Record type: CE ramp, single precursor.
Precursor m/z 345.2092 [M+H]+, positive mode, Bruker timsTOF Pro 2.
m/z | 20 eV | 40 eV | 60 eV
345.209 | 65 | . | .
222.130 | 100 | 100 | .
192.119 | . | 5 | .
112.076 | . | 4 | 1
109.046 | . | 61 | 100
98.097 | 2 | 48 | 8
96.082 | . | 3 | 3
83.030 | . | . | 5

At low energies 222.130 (C13H17FNO+) dominates the spectrum; 109.046 (C7H6F+) does so at high energies.
FORMULA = C19H25FN4O
SMILES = c1(CN2CCCC(OCc3ccccc3F)C2)nnc2n1CCCC2
